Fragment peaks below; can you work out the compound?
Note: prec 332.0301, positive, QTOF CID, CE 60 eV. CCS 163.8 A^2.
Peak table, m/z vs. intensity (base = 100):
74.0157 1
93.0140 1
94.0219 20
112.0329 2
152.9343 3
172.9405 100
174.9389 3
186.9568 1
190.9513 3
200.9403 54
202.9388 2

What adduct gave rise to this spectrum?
[M+H]+
Fragment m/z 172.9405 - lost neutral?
C7H13NO3
So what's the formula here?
C13H15BrFNO3
Identify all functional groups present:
amide, alcohol, methoxy, benzene ring, pyrrolidine, aryl fluoride, aryl bromide
Give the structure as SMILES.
COC1CC(CO)N(C(=O)c2ccc(F)c(Br)c2)C1
